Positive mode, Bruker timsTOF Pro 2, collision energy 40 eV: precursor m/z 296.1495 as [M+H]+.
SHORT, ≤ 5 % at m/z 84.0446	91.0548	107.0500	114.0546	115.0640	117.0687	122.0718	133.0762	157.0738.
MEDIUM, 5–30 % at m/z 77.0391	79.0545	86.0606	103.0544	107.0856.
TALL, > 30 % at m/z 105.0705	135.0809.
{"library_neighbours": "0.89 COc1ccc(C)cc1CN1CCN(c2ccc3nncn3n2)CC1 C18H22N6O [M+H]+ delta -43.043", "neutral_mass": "295.1420", "formula": "C15H21NO5", "diagnostic_ions": "77.0391 = phenyl", "smiles": "COC(=O)C(C)(O)CNC(=O)COc1cc(C)ccc1C"}
